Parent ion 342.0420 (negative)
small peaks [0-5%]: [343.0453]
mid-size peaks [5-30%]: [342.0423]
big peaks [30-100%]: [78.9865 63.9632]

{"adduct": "[M-H]-", "formula": "C15H12F3NO3S", "rdbe": "9", "smiles": "Fc1cc(NC(=O)c2cccc(F)c2F)ccc1CS(C)(=O)=O", "instrument": "Bruker timsTOF Pro 2", "collision_energy": "stepped 20/40/60 eV", "ccs": "175.8"}
